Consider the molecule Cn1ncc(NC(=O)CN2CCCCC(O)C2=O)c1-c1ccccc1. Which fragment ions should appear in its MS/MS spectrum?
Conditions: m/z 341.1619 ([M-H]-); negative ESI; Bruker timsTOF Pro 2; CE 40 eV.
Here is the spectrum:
145.076 8
157.064 46
172.087 59
184.051 100
185.059 4
229.109 18
241.108 6
285.172 4
295.156 86
296.164 9
313.168 37
Collision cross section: 184.1
